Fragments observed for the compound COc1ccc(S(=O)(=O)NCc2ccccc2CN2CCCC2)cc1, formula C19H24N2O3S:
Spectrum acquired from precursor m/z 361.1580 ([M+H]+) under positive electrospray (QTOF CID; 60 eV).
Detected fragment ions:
major, above 30% of base peak at m/z 77.0389 [C6H5+], 105.0707 [C8H9+], 118.0658 [C8H8N+], 92.0263 [C6H4O+], 107.0500 [C7H7O+].
moderate, 5-30% at m/z 123.0446, 79.0545 [C6H7+], 117.0580 [C8H7N+], 91.0550 [C7H7+], 103.0549 [C8H7+], 95.0498 [C6H7O+].
minor, below 5% at m/z 135.0560, 178.0774, 174.1289 [C12H16N+], 179.0848, 70.0651 [C4H8N+].
Ion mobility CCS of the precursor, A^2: 181.8
